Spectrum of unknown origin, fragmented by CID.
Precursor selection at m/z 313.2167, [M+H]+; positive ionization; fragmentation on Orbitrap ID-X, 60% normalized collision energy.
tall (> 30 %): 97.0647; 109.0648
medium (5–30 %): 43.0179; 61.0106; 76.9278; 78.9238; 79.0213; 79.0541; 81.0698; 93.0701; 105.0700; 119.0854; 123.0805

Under [M+H]+, neutral M equals 313.2167 - 1.0073 = 312.2094 Da.
9 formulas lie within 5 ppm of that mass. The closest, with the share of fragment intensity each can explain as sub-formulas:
C14H28N6S -0.6 ppm, 25%
C21H28O2 +1.6 ppm, 86%
C18H29FO3 -2.1 ppm, 86%
C16H29ClN4 +4.3 ppm, 22%
Tie-break: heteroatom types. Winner C21H28O2 (+1.6 ppm, RDBE 8); runner-up C18H29FO3 needs more element kinds.
MS2 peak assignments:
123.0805 C8H11O+, loss of C13H18O
119.0854 C9H11+, loss of C12H18O2
109.0648 C7H9O+, loss of C14H20O
105.0700 C8H9+, loss of C13H20O2
97.0647 C6H9O+, loss of C15H20O
93.0701 C7H9+, loss of C14H20O2
81.0698 C6H9+, loss of C15H20O2
79.0541 C6H7+, loss of C15H22O2
43.0179 C2H3O+, loss of C19H26O
Rough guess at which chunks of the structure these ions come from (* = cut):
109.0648 *C1=CC(=O)CCC1(*)C
Which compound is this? 16-Dehydroprogesterone, C21H28O2, SMILES C12(C)CCC3C(CCC4=CC(=O)CCC43C)C1CC=C2C(C)=O.
Identify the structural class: Oxosteroids
